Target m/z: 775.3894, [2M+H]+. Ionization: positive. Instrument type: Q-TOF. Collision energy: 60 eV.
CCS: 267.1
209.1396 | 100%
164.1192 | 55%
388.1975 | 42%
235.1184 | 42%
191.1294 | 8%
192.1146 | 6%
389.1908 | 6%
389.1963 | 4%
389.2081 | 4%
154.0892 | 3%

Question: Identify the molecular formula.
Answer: C19H25N5O4
Question: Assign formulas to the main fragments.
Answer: 388.1975 C19H26N5O4+; 209.1396 C10H17N4O+; 164.1192 C9H14N3+
Question: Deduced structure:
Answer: COc1ccc(NC(=O)NC2CCCN(c3cc(C)nn3C)C2=O)cc1OC
Question: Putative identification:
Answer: 3-(3,4-dimethoxyphenyl)-1-[1-(1,3-dimethyl-1H-pyrazol-5-yl)-2-oxopiperidin-3-yl]urea
